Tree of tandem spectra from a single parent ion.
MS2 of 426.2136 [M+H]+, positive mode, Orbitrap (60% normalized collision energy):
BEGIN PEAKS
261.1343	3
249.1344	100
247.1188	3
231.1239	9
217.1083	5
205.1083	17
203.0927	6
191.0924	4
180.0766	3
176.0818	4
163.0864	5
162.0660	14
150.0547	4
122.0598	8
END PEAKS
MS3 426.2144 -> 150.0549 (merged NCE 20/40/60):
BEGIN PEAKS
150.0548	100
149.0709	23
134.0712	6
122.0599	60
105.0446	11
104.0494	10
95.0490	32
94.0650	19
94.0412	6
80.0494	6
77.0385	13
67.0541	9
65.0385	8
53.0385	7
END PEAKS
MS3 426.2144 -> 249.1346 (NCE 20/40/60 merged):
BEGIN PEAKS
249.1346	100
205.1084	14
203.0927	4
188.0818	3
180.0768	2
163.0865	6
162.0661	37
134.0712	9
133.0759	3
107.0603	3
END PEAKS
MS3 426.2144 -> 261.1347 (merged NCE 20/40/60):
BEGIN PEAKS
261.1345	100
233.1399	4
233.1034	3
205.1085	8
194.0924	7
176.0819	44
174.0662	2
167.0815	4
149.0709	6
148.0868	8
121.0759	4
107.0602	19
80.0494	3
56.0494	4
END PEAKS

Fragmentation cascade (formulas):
C22H28N5O4+ -(C14H20N4O2)-> C8H8NO2+
C22H28N5O4+ -(C10H11NO2)-> C12H17N4O2+
C22H28N5O4+ -(C9H11NO2)-> C13H17N4O2+
FORMULA: C22H27N5O4
SMILES: c1c(C)n(C)c2c(=O)n(CC(=O)Nc3ccc(OCC)cc3)c(N3CCOCC3)nc12
NAME: 2-[5,6-DIMETHYL-2-(MORPHOLIN-4-YL)-4-OXO-3H,4H,5H-PYRROLO[3,2-D]PYRIMIDIN-3-YL]-N-(4-ETHOXYPHENYL)ACETAMIDE
